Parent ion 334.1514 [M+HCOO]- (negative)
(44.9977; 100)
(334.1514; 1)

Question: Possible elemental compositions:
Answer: C11H23ClF3N3 (-0.2 ppm), C9H20ClN9 (+0.6 ppm), C9H19F4N5O (+2.2 ppm), C13H23NO6 (+2.3 ppm), C14H19N5O2 (-2.3 ppm); 6 CHNOPSFCl formulas within 5 ppm
Question: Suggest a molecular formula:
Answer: C14H19N5O2
Question: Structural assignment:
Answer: CC1COCCN1Cc1cn(-c2ccnc(CO)c2)nn1
Question: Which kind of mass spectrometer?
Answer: Orbitrap ID-X
Question: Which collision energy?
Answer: NCE 15%
